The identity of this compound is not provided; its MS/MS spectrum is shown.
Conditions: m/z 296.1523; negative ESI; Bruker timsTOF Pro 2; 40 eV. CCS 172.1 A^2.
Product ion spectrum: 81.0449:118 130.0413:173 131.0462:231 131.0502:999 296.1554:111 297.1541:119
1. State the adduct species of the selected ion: [M-H]-
2. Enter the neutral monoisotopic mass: 297.1590
3. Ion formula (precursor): C16H18N5O-
4. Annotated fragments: 130.0413 C7H4N3-; 81.0449 C4H5N2-
5. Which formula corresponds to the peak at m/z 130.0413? C7H4N3-
6. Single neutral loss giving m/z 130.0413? C9H14N2O
7. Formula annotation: C16H19N5O
8. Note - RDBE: 10
9. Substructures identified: aniline nitrogen; pyridine; pyrazole
10. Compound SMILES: Cn1nccc1C1OCCC1CNc1cc2cc[nH]c2cn1
